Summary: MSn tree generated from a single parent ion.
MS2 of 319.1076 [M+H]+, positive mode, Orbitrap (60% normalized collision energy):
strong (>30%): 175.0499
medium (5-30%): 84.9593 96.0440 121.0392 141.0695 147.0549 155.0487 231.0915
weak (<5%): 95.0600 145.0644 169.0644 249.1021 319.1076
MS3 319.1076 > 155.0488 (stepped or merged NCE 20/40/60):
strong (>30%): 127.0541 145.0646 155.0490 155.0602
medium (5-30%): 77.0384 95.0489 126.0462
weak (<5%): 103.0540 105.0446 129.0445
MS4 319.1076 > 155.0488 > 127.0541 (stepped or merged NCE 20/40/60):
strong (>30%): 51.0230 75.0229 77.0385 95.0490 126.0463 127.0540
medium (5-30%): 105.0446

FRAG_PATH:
C19H15N2O3+ -(C8H8N2O2)-> C11H7O+ -(CO)-> C10H7+
{"formula": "C19H14N2O3", "smiles": "O=C1CC2c3ccccc3C1C1C(=O)N(c3cccnc3)C(=O)C21"}
